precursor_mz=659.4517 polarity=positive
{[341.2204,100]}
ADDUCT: [2M+Na]+
FORMULA: C19H30N2O2
FRAGMENTS: 341.2204 C19H30N2NaO2+
INSTRUMENT: Bruker timsTOF Pro 2
COLLISION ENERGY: 60 eV
CCS: 255.6
